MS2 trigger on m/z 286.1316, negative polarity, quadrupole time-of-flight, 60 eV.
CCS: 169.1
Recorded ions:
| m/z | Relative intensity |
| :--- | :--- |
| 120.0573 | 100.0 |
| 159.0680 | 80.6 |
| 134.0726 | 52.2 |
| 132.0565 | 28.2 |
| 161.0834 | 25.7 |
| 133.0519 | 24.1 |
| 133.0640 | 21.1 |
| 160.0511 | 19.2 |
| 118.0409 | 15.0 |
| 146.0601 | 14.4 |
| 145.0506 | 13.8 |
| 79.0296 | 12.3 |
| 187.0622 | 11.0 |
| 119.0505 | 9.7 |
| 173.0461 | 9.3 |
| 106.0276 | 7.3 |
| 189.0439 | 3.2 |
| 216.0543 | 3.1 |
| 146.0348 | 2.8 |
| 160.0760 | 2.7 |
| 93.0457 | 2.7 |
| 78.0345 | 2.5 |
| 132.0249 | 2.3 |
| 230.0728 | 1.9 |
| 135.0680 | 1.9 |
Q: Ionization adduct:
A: [M-H]-
Q: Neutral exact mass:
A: 287.1382
Q: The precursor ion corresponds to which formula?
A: C14H16N5O2-
Q: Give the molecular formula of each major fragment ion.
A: 216.0543 C9H6N5O2-
Q: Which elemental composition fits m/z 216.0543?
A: C9H6N5O2-
Q: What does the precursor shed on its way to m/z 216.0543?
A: C5H10
Q: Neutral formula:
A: C14H17N5O2
Q: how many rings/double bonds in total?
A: 9
Q: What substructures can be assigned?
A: imidazole; pyrimidine
Q: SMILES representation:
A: CC=CCn1c(=O)c2c(nc3[nH]c(C)c(C)n32)n(C)c1=O
